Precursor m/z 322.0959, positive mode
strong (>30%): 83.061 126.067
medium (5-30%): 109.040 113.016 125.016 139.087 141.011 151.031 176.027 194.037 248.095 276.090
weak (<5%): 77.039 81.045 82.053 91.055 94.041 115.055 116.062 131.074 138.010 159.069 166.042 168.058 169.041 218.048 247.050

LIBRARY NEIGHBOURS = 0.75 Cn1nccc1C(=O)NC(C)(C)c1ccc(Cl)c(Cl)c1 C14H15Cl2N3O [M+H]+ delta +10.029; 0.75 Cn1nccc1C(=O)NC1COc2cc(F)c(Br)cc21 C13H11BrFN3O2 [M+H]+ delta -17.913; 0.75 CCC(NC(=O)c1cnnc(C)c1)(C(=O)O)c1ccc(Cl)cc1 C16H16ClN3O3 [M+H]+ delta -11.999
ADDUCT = [M+H]+
FORMULA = C15H16ClN3O3
FRAGMENTS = 276.090 C14H15ClN3O+; 194.037 C10H9ClNO+; 176.027 C10H7ClN+; 141.011 C7H6ClO+; 126.067 C5H8N3O+; 125.016 C7H6Cl+; 109.040 C5H5N2O+; 83.061 C4H7N2+
DIAGNOSTIC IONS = 125.016 = chlorobenzyl
SMILES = CCC(NC(=O)c1ccnn1C)(C(=O)O)c1ccc(Cl)cc1
INSTRUMENT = Bruker timsTOF Pro 2
COLLISION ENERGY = 40 eV
CCS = 180.9
